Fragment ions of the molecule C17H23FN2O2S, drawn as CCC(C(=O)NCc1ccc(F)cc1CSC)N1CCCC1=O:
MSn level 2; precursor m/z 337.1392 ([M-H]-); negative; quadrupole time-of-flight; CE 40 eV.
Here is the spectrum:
84.047:27 151.086:6 169.099:100 289.130:7 289.137:3 289.140:3 291.154:9
